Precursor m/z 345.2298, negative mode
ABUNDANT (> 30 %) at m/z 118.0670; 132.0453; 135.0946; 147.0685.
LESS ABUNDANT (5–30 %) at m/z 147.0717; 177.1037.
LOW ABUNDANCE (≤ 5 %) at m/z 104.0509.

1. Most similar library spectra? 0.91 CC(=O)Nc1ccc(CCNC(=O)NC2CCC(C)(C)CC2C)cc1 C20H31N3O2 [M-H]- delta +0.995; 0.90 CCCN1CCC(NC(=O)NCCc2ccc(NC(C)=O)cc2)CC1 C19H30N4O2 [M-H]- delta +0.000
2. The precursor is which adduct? [M-H]-
3. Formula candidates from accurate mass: C19H30N4O2 (+0.6 ppm), C19H38OS2 (+1.9 ppm), C17H35N2O3P (-4.2 ppm); 16 CHNOPSFCl formulas within 10 ppm
4. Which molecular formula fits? C19H30N4O2
5. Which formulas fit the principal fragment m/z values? 177.1037 C10H13N2O-, 147.0717 C9H9NO-, 135.0946 C8H11N2-, 132.0453 C8H6NO-, 118.0670 C8H8N-
6. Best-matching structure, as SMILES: C1CCCN(CCNC(=O)NCCc2ccc(NC(C)=O)cc2)C1C
7. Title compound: N-{4-[2-({[2-(2-methylpiperidin-1-yl)ethyl]carbamoyl}amino)ethyl]phenyl}acetamide
8. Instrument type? Bruker timsTOF Pro 2
9. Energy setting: 60 eV
10. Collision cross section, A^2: 184.2
